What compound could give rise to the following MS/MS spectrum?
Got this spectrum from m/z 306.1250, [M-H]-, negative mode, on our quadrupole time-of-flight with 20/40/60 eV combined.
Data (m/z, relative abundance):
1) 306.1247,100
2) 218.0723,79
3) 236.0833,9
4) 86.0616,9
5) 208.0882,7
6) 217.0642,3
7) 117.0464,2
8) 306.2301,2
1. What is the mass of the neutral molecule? 307.1321
2. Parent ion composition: C18H16N3O2-
3. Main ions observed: 236.0833 C14H10N3O-; 218.0723 C14H8N3-; 208.0882 C13H10N3-; 86.0616 C4H8NO-
4. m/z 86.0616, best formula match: C4H8NO-
5. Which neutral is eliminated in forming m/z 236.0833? C4H6O
6. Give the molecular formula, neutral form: C18H17N3O2
7. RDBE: 12
8. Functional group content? amide; benzene ring
9. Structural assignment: O=c1[nH]c2ccccc2nc1-c1ccccc1NC(=O)C(C)C
